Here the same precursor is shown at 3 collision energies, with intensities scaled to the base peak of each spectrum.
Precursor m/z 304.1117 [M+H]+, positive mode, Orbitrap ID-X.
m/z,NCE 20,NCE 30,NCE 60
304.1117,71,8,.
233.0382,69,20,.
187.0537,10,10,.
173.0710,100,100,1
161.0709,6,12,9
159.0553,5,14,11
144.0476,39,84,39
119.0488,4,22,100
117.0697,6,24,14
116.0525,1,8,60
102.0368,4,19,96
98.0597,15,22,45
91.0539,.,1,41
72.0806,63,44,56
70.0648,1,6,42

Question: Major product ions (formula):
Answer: 233.0382 C11H9N2O2S+; 161.0709 C9H9N2O+; 159.0553 C9H7N2O+; 144.0476 C6H10NOS+; 116.0525 C5H10NS+; 102.0368 C4H8NS+; 98.0597 C5H8NO+; 91.0539 C7H7+
Question: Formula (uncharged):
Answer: C15H17N3O2S
Question: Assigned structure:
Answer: c1(SCC(=O)N2CCCC2)nnc(-c2cccc(C)c2)o1
